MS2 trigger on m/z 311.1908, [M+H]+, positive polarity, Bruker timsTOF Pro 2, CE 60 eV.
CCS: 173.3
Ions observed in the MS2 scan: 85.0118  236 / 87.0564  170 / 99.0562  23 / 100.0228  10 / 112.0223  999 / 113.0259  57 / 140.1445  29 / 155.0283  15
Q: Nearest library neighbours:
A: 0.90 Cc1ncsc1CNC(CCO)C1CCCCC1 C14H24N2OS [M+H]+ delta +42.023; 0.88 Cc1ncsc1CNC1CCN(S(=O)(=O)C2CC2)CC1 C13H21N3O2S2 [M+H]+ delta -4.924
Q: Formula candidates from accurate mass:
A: C15H26N4OS (+2.6 ppm), C20H23FN2 (-3.2 ppm), C13H28FN2O3P (+4.4 ppm); 21 CHNOPSFCl formulas within 10 ppm
Q: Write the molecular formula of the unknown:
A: C15H26N4OS
Q: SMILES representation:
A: CCC1CCCCN1CCNC(=O)NCc1scnc1C
